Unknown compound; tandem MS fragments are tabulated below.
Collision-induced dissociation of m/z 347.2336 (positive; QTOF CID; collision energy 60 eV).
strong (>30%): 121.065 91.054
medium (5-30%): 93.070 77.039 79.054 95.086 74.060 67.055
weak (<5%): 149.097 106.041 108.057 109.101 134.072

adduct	[M+H]+
neutral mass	346.2256
precursor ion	C20H31N2O3+
diagnostic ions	91.054 = benzyl/tropylium, 77.039 = phenyl
formula	C20H30N2O3
rdbe	7
smiles	COc1cccc(CC(C)NC(=O)NC2CCOC3(CCCC3)C2)c1
